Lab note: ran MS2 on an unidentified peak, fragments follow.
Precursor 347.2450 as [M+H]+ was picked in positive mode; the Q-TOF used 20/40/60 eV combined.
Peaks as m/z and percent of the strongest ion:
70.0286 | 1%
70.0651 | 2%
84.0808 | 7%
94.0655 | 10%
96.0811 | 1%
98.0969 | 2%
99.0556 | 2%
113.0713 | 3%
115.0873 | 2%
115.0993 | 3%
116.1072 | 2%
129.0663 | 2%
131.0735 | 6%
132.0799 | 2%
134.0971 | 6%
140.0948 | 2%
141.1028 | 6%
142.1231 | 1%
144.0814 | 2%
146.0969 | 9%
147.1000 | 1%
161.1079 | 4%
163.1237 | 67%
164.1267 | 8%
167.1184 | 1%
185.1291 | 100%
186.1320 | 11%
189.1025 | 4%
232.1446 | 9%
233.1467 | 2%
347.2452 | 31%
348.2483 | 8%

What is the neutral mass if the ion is [M+H]+? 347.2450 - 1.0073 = 346.2377 Da.
Note: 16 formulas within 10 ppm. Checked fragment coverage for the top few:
C16H31FN4O3 -0.9 ppm, 53%
C17H35N2O3P -2.3 ppm, 53%
C19H30N4O2 +2.4 ppm, 86%
C16H34N4O2S -7.3 ppm, 55%
Fragment-based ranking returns C19H30N4O2; error = +2.4 ppm, RDBE = 7.
Assign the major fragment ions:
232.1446 C13H18N3O+, loss of C6H13NO
185.1291 C9H17N2O2+, loss of C10H14N2
163.1237 C10H15N2+, loss of C9H16N2O2
146.0969 C10H12N+, loss of C9H19N3O2
141.1028 C7H13N2O+, loss of C12H18N2O
134.0971 C9H12N+, loss of C10H19N3O2
131.0735 C9H9N+, loss of C10H22N3O2
94.0655 C6H8N+, loss of C13H23N3O2
84.0808 C5H10N+, loss of C14H21N3O2
We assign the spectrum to N-[2-(2,2-dimethylmorpholin-4-yl)ethyl]-2-(6-methylpyridin-2-yl)pyrrolidine-1-carboxamide, formula C19H30N4O2, SMILES Cc1cccc(C2CCCN2C(=O)NCCN2CCOC(C)(C)C2)n1.
Similar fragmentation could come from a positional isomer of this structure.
